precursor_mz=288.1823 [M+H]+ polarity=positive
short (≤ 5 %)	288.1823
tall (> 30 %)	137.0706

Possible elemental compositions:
C15H21N5O (+1.4 ppm), C12H22FN5O2 (-2.5 ppm), C14H26ClN3O (-4.9 ppm); 6 CHNOPSFCl formulas within 5 ppm
Determine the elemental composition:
C15H21N5O
Q: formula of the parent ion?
C15H22N5O+
Inferred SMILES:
Cc1nn(C)c(C)c1C(=O)NCc1cccc(N(C)C)n1
Instrument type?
Orbitrap ID-X
Collision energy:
NCE 30
